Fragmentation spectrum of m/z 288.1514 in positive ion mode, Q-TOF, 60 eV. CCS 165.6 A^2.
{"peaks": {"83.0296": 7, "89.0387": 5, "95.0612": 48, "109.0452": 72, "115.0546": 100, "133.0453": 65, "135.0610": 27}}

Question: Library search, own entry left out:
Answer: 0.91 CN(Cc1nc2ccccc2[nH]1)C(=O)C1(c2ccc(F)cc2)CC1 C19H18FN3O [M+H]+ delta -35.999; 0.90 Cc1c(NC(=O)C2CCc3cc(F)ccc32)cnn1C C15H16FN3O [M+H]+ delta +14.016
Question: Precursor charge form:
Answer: [M+H]+
Question: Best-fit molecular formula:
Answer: C16H18FN3O
Question: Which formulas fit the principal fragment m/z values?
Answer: 135.0610 C9H8F+; 133.0453 C9H6F+; 115.0546 C9H7+; 109.0452 C7H6F+; 89.0387 C7H5+
Question: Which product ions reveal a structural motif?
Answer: 109.0452 = fluorobenzyl
Question: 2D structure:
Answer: CN(Cc1nccn1C)C(=O)C1(c2ccc(F)cc2)CC1
Question: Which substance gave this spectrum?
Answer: 1-(4-fluorophenyl)-N-methyl-N-[(1-methyl-1H-imidazol-2-yl)methyl]cyclopropane-1-carboxamide
